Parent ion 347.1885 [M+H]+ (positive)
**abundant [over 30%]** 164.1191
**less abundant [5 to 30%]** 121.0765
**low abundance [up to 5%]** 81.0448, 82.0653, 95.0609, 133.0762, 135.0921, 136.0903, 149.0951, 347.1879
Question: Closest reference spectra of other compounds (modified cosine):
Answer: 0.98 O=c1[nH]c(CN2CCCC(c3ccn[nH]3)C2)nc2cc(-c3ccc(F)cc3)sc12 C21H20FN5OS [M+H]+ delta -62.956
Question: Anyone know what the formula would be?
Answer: C18H23FN4O2
Question: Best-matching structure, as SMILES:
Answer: C(CNC(=O)CN1CCCC(c2ccn[nH]2)C1)Oc1ccc(F)cc1
Question: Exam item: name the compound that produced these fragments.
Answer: N-[2-(4-fluorophenoxy)ethyl]-2-[3-(1H-pyrazol-5-yl)piperidin-1-yl]acetamide
Question: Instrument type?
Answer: Bruker timsTOF Pro 2
Question: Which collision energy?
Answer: 40 eV
Question: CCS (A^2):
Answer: 184.4
